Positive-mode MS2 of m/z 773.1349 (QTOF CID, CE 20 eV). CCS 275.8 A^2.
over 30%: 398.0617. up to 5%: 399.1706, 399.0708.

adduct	[2M+Na]+
formula	C14H18FN3O4S2
